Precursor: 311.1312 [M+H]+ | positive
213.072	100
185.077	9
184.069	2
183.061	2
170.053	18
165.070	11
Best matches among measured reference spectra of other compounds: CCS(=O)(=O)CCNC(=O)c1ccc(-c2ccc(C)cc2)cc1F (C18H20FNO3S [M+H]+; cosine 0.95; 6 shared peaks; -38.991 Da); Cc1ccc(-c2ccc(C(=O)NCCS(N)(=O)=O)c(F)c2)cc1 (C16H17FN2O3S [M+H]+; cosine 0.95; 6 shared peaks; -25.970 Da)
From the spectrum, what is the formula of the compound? C17H15FN4O
MS2 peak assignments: 213.072 C14H10FO+, 170.053 C12H7F+, 165.070 C13H9+
Inferred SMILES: Cc1ccc(-c2ccc(C(=O)NCc3nnc[nH]3)c(F)c2)cc1
MS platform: Bruker timsTOF Pro 2
CE: 40 eV
Collision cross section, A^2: 180.7
